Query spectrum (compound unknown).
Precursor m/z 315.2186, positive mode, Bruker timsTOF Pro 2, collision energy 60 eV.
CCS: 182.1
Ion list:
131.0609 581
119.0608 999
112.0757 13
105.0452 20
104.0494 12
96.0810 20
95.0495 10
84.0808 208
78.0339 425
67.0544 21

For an [M+H]+ ion, the uncharged species has mass 315.2186 - 1.0073 = 314.2113 Da.
For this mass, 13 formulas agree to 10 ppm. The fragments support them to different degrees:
C15H27FN4O2 -1.5 ppm, 30%
C18H26N4O +2.1 ppm, 100%
C16H31N2O2P -3.2 ppm, 30%
C11H23FN10 +7.0 ppm, 75%
Most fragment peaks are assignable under C18H26N4O, so it is kept (+2.1 ppm, RDBE 8).
Given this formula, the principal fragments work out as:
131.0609 C8H7N2+, loss of C10H20N2O
119.0608 C7H7N2+, loss of C11H20N2O
84.0808 C5H10N+, loss of C13H17N3O
The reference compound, CC(C)CNC(=O)C1(NCc2cnc3ccccn23)CCCC1, has the formula C18H26N4O.
